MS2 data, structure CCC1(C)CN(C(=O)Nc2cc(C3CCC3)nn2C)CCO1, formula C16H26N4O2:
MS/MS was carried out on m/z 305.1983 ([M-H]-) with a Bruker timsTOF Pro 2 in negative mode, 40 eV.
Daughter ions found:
Abundant [30-100%]: 122.0726,150.1039,277.1659. Less abundant [5-30%]: 98.0974,107.0486,128.1085,148.0522,305.1982.
CCS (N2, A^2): 185.2
